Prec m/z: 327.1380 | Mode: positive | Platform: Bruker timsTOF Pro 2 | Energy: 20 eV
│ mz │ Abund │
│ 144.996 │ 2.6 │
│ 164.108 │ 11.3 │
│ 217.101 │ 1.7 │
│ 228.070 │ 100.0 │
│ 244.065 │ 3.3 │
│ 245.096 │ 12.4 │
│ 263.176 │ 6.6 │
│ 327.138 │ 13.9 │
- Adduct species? [M+H]+
- Determine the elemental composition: C15H22N2O4S
- Identify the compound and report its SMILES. Cc1ccc(S(=O)(=O)N2CCCCC2C(=O)N2CCCC2)o1
